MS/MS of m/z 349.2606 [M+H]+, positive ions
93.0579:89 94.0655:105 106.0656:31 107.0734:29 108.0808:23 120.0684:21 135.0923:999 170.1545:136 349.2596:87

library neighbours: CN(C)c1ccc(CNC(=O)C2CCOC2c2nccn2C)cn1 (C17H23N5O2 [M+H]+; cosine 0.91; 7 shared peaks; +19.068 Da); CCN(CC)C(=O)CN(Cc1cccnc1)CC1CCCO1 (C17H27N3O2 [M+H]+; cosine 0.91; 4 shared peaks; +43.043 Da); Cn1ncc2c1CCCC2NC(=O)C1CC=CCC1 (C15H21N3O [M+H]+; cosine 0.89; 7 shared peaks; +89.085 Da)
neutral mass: 348.2525
formula: C19H32N4O2
precursor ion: C19H33N4O2+
fragments: 170.1545 C10H20NO+; 135.0923 C8H11N2+; 106.0656 C7H8N+; 94.0655 C6H8N+; 93.0579 C6H7N+
smiles: C1(C)CN(C(C(=O)NCc2ccc(N(C)C)nc2)C(C)C)CC(C)O1
instrument: Bruker timsTOF Pro 2
collision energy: 20/40/60 eV combined
ccs: 192.5
